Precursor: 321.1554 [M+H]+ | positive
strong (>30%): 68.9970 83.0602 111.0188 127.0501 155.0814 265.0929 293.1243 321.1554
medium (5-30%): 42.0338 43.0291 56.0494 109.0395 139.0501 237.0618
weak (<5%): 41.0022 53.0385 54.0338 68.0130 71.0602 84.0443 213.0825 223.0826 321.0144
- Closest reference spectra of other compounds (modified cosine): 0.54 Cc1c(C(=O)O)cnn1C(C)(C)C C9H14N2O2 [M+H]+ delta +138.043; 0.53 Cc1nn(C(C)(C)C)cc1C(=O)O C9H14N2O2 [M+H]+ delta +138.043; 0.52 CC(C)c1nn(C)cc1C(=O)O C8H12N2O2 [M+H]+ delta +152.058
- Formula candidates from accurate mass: C15H20N4O4 (-1.0 ppm), C15H26ClFN2S (-2.5 ppm), C10H23F3N4O2S (-3.9 ppm); 16 CHNOPSFCl formulas within 5 ppm
- Top-ranked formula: C15H20N4O4
- Top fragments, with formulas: 293.1243 C13H17N4O4+; 265.0929 C11H13N4O4+; 155.0814 C7H11N2O2+; 139.0501 C6H7N2O2+; 127.0501 C5H7N2O2+; 109.0395 C5H5N2O+; 83.0602 C4H7N2+
- Best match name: ethyl 1-(4,6-diethoxy-2-pyrimidinyl)-5-methyl-1H-pyrazole-4-carboxylate
- In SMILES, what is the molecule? CCOC(=O)c1cnn(-c2nc(OCC)cc(OCC)n2)c1C
- Instrument: Orbitrap ID-X, MSn scans merged into one pseudo-MS2
- Collision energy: merged NCE 20/30/40/60
